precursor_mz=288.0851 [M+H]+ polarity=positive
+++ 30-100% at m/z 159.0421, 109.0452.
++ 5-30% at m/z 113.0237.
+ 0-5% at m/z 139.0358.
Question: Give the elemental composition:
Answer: C13H12F3NO3
Question: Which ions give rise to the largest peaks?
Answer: 159.0421 C8H6F3+, 139.0358 C8H5F2+, 113.0237 C5H5O3+
Question: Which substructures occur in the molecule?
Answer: carboxylic acid; amide; benzene ring; trifluoromethyl
Question: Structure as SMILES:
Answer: O=C(O)C1CC1C(=O)NC(c1ccccc1)C(F)(F)F
Question: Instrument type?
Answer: Bruker timsTOF Pro 2
Question: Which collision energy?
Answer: 40 eV
Question: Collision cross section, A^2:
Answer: 162.0
